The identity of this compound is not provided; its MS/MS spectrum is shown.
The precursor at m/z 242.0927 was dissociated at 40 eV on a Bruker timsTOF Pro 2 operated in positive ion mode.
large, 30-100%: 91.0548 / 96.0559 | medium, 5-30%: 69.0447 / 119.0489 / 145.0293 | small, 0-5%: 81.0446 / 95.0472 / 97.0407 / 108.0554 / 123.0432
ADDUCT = [M+H]+
PRECURSOR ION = C13H12N3O2+
DIAGNOSTIC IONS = 91.0548 = benzyl/tropylium
FORMULA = C13H11N3O2
GROUPS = amide, benzene ring
SMILES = O=C(Nc1cnccn1)C1COc2ccccc21
